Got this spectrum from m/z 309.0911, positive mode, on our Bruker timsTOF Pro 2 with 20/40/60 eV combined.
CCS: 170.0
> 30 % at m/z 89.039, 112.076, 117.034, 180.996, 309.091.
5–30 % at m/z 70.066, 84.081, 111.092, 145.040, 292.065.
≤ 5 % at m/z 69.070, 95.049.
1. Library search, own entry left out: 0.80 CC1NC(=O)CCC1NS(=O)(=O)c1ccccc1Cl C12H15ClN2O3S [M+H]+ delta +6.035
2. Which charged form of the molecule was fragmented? [M+H]+
3. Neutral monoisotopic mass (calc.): 308.0831
4. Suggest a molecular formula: C14H16N2O4S
5. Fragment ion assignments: 117.034 C8H5O+, 112.076 C6H10NO+, 89.039 C7H5+
6. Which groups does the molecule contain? lactam; sulfonamide; benzene ring; furan
7. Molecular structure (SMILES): c1ccc2ccoc2c1S(=O)(=O)NC1CCC(=O)NC1C
